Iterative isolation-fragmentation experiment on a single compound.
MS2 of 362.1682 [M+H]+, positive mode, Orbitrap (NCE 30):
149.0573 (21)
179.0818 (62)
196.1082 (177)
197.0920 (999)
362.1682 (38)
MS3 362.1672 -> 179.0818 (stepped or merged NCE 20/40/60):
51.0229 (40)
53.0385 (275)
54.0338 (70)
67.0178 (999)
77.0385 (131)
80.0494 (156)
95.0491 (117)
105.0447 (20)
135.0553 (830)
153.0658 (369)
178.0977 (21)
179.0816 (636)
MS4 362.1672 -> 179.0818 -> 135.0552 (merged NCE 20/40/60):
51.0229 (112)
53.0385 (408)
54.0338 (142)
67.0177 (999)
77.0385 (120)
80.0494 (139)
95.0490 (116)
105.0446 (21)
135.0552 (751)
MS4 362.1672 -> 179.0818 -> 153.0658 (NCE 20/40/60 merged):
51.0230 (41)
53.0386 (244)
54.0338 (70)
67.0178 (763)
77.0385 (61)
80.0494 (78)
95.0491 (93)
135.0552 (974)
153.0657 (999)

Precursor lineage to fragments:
C16H23F3N3O3+ -(C7H12F3NO)-> C9H11N2O2+ -(C2H4O)-> C7H7N2O+
C16H23F3N3O3+ -(C7H12F3NO)-> C9H11N2O2+ -(C2H2)-> C7H9N2O2+
formula	C16H22F3N3O3
smiles	C1CC(O)(C(F)(F)F)CCC1NC(=O)c1n[nH]c2c1CC(C)OC2C
